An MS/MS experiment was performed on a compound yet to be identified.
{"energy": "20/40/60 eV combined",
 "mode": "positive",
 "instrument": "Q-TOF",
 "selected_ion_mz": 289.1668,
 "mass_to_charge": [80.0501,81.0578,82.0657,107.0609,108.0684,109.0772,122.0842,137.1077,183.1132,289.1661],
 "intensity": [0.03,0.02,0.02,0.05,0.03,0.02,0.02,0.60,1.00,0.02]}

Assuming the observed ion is [M+H]+, M is 289.1668 - 1.0073 = 288.1595 Da.
16 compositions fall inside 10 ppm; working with C15H20N4O2 (+3.1 ppm; RDBE 8).
Major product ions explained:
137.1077 C8H13N2+, loss of C7H8N2O2
107.0609 C6H7N2+, loss of C9H14N2O2
80.0501 C5H6N+, loss of C10H15N3O2
What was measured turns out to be Cc1nn(C)c(C)c1C(C)C(=O)Nc1cnccc1CO, i.e. C15H20N4O2.
